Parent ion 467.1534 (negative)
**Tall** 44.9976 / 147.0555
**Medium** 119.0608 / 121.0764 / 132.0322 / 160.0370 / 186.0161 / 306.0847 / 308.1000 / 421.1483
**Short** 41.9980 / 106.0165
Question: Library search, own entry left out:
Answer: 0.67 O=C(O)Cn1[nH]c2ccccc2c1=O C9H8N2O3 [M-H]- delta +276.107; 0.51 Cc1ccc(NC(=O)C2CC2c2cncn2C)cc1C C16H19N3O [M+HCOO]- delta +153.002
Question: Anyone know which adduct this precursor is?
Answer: [M+HCOO]-
Question: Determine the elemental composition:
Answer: C20H21F3N4O3
Question: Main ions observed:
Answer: 421.1483 C20H20F3N4O3-; 147.0555 C8H7N2O-; 132.0322 C7H4N2O-; 121.0764 C7H9N2-; 119.0608 C7H7N2-; 41.9980 CNO-
Question: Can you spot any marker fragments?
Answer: 41.9980 = cyanate
Question: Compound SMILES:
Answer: O=C(Cn1nc(C(=O)N2CCOCC2)cc1C1CC1)Nc1cccc(C(F)(F)F)c1
Question: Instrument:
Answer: Orbitrap ID-X
Question: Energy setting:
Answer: 60% (normalized)
